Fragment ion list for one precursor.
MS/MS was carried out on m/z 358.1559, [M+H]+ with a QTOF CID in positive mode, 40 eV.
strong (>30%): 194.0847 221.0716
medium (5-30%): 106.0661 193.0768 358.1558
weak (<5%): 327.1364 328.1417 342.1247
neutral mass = 357.1477
precursor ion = C22H20N3O2+
fragments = 327.1364 C21H17N3O+, 221.0716 C14H9N2O+, 194.0847 C13H10N2+, 193.0768 C13H9N2+, 106.0661 C7H8N+
formula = C22H19N3O2
rdbe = 15
groups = amide, methoxy, benzene ring, imidazole
smiles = COCc1ccc(NC(=O)c2ccc(-n3cnc4ccccc43)cc2)cc1
name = 4-(1H-1,3-benzodiazol-1-yl)-N-[4-(methoxymethyl)phenyl]benzamide
